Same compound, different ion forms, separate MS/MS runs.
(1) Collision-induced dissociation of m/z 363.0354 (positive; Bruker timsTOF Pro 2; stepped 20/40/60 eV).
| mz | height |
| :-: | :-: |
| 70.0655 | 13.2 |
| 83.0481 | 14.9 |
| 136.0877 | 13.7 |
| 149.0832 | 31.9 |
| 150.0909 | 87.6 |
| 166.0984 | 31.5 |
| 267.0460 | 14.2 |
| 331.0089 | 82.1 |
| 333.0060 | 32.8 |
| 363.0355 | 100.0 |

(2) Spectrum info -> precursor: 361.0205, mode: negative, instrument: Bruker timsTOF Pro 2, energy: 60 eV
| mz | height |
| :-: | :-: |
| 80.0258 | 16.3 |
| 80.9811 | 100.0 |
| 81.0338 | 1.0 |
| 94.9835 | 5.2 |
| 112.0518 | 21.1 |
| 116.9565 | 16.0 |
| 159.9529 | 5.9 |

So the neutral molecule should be 362.0281 from 363.0354 as [M+H]+; 362.0278 from 361.0205 as [M-H]-.
Based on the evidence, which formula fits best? C12H15ClN4O3S2. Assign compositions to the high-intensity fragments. from the [M+H]+ precursor, 331.0089 C11H12ClN4O2S2+; 166.0984 C8H12N3O+; 136.0877 C7H10N3+; 70.0655 C4H8N+. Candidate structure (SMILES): COCc1nc2n(n1)CCCC2NS(=O)(=O)c1ccc(Cl)s1.
